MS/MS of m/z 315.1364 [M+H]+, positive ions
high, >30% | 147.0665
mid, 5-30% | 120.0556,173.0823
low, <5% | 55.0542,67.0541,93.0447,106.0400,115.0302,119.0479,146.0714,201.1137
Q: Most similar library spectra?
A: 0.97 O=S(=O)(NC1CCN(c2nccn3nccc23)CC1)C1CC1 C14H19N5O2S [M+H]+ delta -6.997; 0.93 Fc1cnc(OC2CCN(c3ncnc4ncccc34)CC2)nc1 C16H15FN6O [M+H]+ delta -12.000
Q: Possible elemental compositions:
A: C15H15FN6O (0.0 ppm), C15H23FN2S2 (+1.4 ppm), C17H19ClN4 (-2.2 ppm), C12H16F2N6O2 (-3.7 ppm), C22H18O2 (-5.0 ppm); 26 CHNOPSFCl formulas within 5 ppm
Q: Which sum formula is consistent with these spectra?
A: C15H15FN6O
Q: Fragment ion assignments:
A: 201.1137 C11H13N4+; 173.0823 C9H9N4+; 147.0665 C7H7N4+; 120.0556 C6H6N3+; 67.0541 C5H7+
Q: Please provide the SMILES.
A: Fc1cnc(OC2CCN(c3nccn4nccc34)CC2)nc1
Q: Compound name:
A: 5-fluoro-2-[(1-{pyrazolo[1,5-a]pyrazin-4-yl}piperidin-4-yl)oxy]pyrimidine
Q: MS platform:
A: Orbitrap ID-X
Q: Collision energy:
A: 60% (normalized)
